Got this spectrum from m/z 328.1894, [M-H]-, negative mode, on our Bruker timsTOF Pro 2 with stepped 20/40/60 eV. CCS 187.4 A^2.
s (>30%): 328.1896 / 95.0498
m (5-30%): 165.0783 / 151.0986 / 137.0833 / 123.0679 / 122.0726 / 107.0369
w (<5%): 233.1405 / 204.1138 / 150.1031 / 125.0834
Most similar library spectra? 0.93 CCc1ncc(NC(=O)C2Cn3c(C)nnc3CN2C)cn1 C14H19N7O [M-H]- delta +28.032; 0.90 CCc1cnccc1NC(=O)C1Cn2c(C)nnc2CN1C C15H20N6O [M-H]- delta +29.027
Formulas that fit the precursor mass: C16H23N7O (+0.8 ppm), C12H28FN3O6 (+1.4 ppm), C13H24FN7O2 (-2.7 ppm), C15H27N3O5 (+4.9 ppm), C9H28N7O4P (+8.0 ppm); 22 CHNOPSFCl formulas within 10 ppm
Candidate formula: C16H23N7O
Main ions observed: 165.0783 C7H9N4O-, 151.0986 C7H11N4-, 137.0833 C6H9N4-, 123.0679 C5H7N4-, 122.0726 C6H8N3-
Tentative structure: CCn1nc(NC(=O)C2Cn3c(C)nnc3CN2C)cc1C1CC1
